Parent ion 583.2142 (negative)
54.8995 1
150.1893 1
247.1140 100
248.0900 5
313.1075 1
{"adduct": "[2M-H]-", "neutral_mass": "292.1093", "formula": "C11H20N2O5S", "rdbe": "3", "instrument": "Bruker timsTOF Pro 2", "collision_energy": "60 eV", "ccs": "235.2"}
